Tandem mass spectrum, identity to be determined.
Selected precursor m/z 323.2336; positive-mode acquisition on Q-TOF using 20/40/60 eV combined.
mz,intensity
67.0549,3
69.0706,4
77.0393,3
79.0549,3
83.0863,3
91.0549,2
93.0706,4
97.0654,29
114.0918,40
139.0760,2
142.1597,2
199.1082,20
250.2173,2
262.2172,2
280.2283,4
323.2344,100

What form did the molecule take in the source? [M+H]+. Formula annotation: C18H30N2O3. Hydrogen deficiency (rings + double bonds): 5. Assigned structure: CC1CCCC(CN2C(=O)CC(C3CCOCC3)NC2=O)C1C.
